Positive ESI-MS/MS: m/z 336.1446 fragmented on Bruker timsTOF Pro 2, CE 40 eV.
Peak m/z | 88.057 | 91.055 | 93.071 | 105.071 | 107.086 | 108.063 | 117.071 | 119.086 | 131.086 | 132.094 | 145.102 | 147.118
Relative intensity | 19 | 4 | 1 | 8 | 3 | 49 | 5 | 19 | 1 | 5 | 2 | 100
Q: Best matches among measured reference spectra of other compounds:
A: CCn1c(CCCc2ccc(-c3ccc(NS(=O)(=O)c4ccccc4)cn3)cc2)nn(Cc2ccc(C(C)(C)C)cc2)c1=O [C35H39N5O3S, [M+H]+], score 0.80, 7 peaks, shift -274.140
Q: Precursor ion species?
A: [M+H]+
Q: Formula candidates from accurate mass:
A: C15H23F2NO3S (+1.9 ppm), C12H22ClN5O4 (+3.9 ppm), C15H26FNO2S2 (-4.7 ppm); 50 CHNOPSFCl formulas within 10 ppm
Q: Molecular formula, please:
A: C15H23F2NO3S
Q: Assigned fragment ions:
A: 132.094 C10H12+, 108.063 C4H8F2N+, 91.055 C4H8FO+, 88.057 C4H7FN+
Q: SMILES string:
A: Cc1c(C)c(C)c(S(=O)(=O)N(CCO)CC(F)F)c(C)c1C
